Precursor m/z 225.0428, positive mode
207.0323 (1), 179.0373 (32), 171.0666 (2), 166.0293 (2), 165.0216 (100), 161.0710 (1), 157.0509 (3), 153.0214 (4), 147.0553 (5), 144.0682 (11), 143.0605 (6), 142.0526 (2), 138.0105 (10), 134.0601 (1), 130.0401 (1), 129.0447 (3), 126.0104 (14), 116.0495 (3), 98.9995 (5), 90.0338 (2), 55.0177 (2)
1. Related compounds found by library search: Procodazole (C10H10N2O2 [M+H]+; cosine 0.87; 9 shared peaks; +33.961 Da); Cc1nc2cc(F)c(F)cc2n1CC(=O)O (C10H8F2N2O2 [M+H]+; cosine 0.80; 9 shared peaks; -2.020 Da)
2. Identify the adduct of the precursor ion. [M+H]+
3. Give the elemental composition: C10H9ClN2O2
4. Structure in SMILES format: O=C(O)CCc1nc2c(Cl)cccc2[nH]1
5. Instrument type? Orbitrap ID-X
6. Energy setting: 60% (normalized)
